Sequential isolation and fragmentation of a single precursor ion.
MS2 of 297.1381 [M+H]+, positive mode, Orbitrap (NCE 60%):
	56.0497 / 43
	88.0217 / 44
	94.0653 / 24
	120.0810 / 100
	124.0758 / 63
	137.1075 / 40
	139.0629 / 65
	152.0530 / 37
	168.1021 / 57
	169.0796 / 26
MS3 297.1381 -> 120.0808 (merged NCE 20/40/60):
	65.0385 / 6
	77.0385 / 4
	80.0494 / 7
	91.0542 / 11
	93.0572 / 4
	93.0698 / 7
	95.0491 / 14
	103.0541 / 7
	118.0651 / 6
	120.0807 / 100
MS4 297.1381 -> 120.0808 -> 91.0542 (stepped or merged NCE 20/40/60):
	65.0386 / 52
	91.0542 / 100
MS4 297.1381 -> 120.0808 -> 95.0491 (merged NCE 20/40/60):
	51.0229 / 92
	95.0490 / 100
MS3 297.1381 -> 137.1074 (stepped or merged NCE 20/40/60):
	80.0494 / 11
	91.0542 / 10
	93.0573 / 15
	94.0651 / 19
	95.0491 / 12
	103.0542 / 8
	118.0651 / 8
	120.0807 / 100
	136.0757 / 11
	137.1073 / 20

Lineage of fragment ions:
C13H21N4O2S+ -(C5H11N3O2S)-> C8H10N+ -(CH3N)-> C7H7+
C13H21N4O2S+ -(C5H8N2O2S)-> C8H13N2+
1. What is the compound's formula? C13H20N4O2S
2. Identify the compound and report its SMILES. C1CC2(CCN1c1nc(CC)ns1)CC(O)CNC2=O
